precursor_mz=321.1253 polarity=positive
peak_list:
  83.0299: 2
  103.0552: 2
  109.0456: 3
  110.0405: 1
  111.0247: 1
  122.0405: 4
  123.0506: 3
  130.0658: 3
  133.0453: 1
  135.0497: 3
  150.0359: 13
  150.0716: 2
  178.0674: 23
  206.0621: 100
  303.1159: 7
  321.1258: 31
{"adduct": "[M+H]+", "neutral_mass": "320.1172", "candidate_formulas": "C16H17FN2O4 (+2.5 ppm), C13H22Cl2N4O (+3.0 ppm), C11H18ClFN6O2 (+5.1 ppm), C11H23F2O6P (-6.3 ppm), C11H15F3N6O2 (-8.9 ppm); 57 CHNOPSFCl formulas within 10 ppm", "formula": "C16H17FN2O4", "fragments": "303.1159 C16H16FN2O3+, 206.0621 C11H9FNO2+, 178.0674 C10H9FNO+, 150.0359 C8H5FNO+, 135.0497 C8H6FN+, 122.0405 C7H5FN+", "diagnostic_ions": "109.0456 = fluorobenzyl", "groups": "carboxylic acid; amide; lactam; benzene ring; pyrrolidine; aryl fluoride", "smiles": "c1(C(=O)N2CCC(C(=O)O)C2)cc(N2CCCC2=O)ccc1F", "instrument": "Bruker timsTOF Pro 2", "collision_energy": "stepped 20/40/60 eV", "ccs": "171.1"}
